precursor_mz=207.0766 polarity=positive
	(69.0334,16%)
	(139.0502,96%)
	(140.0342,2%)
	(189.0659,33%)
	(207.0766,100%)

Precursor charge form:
[M+H]+
Suggest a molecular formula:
C10H10N2O3
SMILES:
O=C(O)c1ccnc(NC(=O)C2CC2)c1
Instrument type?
Orbitrap ID-X
Collision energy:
20% (normalized)
